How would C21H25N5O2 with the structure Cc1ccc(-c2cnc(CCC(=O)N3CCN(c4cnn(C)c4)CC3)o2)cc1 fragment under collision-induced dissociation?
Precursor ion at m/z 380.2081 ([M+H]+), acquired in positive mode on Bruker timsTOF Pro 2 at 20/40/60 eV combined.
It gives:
BEGIN PEAKS
380.208:398
214.087:1000
186.092:29
172.076:701
167.129:54
131.086:48
124.087:20
119.050:35
117.070:813
115.055:86
91.055:53
END PEAKS
CCS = 205.3
